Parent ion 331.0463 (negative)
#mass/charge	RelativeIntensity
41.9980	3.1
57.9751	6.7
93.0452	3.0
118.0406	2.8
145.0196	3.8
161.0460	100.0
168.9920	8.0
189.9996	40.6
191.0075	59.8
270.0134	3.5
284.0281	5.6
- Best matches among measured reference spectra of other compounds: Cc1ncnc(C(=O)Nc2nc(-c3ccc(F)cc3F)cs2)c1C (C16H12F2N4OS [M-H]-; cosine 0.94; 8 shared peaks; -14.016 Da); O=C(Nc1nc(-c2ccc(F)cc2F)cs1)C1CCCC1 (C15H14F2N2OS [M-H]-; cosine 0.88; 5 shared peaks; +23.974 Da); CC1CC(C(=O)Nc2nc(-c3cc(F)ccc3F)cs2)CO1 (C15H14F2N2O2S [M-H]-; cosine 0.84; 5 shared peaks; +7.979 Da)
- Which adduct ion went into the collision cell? [M-H]-
- Which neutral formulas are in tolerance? C8H14ClFN4O7 (+0.2 ppm), C19H15Cl2F (+0.3 ppm), C15H10F2N4OS (-2.3 ppm), C9H15ClF2N4O3S (+4.3 ppm); 50 CHNOPSFCl formulas within 5 ppm
- Determine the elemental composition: C15H10F2N4OS
- Structural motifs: amide; benzene ring; thiazole; aryl fluoride
- Can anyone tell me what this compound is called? N-[4-(2,4-Difluorophenyl)-1,3-thiazol-2-yl]-6-methylpyrazine-2-carboxamide
- Structure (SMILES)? c1sc(NC(=O)c2cncc(C)n2)nc1-c1ccc(F)cc1F
- MS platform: Orbitrap ID-X
- CE: NCE 60
